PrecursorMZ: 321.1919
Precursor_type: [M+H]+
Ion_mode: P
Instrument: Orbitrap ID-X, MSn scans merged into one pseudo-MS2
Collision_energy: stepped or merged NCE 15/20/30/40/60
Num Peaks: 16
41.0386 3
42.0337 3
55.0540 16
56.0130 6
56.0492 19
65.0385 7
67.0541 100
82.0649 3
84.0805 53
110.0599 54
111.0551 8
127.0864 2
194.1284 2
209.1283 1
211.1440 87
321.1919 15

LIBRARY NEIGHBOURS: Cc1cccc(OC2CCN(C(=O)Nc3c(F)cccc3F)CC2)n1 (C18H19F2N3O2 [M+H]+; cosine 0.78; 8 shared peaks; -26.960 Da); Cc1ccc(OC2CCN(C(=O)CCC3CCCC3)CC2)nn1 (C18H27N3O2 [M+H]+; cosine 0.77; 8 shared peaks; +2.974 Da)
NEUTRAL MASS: 320.1848
CANDIDATE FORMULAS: C16H24N4O3 (-0.7 ppm), C15H28O7 (+3.5 ppm), C9H21FN10O2 (+4.1 ppm); 11 CHNOPSFCl formulas within 5 ppm
FORMULA: C16H24N4O3
FRAGMENTS: 211.1440 C11H19N2O2+, 110.0599 C6H8NO+, 84.0805 C5H10N+, 67.0541 C5H7+, 56.0492 C3H6N+
SMILES: Cc1cnc(OC2CCN(C(=O)NCC3CCCO3)CC2)nc1
